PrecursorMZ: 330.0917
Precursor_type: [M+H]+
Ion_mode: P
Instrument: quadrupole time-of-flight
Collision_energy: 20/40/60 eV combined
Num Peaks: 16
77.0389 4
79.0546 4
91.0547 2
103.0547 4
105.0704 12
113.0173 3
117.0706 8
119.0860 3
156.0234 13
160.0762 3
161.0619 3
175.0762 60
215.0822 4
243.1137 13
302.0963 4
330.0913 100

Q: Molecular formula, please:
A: C16H15N3O3S
Q: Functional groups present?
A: amide, benzene ring
Q: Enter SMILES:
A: CCc1nnc(NC(=O)c2cc(=O)c3cc(C)cc(C)c3o2)s1
